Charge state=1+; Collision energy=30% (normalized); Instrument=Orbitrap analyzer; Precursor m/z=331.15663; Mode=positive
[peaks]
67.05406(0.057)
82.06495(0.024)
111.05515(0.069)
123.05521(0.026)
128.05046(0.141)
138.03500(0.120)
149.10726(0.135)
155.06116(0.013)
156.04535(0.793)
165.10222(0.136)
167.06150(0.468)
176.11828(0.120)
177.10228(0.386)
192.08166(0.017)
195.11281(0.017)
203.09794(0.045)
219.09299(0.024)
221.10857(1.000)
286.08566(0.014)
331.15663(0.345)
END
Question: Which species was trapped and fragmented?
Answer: [M+H]+
Question: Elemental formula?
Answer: C17H19FN4O2
Question: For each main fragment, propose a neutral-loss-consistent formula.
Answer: 221.10857 C12H14FN2O+; 177.10228 C10H13N2O+; 176.11828 C10H14N3+; 167.06150 C8H8FN2O+; 165.10222 C9H13N2O+; 149.10726 C9H13N2+; 138.03500 C7H5FNO+; 111.05515 C5H7N2O+
Question: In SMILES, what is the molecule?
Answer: c1(C(=O)N2CCC(COc3ccc(C)nn3)C2)cc(C)c(F)cn1
